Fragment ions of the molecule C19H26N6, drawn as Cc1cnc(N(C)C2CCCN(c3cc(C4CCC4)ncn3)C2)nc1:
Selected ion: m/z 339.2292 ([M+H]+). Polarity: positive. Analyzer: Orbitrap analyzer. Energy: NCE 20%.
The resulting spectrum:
216.149 14 "C13H18N3+",
339.229 100 "C19H27N6+"
